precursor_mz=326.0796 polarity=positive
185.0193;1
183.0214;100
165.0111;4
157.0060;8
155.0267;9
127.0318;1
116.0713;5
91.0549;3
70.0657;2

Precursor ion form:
[M+H]+
Identify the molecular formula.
C15H16ClNO5
Major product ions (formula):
183.0214 C9H8ClO2+, 157.0060 C7H6ClO2+, 155.0267 C8H8ClO+
Which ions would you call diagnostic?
91.0549 = benzyl/tropylium
Write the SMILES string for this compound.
O=C(O)CN(C(=O)Cc1cc(Cl)c2c(c1)OCCO2)C1CC1
Which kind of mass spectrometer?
Bruker timsTOF Pro 2
Collision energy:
40 eV
CCS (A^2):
175.5
